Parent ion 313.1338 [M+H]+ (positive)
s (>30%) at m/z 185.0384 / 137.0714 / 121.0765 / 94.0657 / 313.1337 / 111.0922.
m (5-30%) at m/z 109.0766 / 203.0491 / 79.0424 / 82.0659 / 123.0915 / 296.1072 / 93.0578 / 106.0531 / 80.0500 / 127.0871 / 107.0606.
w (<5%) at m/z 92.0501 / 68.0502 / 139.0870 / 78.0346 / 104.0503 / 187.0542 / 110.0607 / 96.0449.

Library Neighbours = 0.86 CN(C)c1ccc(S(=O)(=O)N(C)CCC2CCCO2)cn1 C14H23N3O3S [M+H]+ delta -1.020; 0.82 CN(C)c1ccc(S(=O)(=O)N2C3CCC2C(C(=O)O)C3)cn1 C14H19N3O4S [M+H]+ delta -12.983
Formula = C13H20N4O3S
Fragments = 185.0384 C7H9N2O2S+; 121.0765 C7H9N2+; 111.0922 C6H11N2+; 109.0766 C6H9N2+; 94.0657 C6H8N+
Groups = amide, sulfonamide, pyridine, pyrrolidine
Smiles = CN(C)c1ccc(S(=O)(=O)N2CCC(CC(N)=O)C2)cn1
Instrument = Bruker timsTOF Pro 2
Collision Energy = stepped 20/40/60 eV
Ccs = 168.6
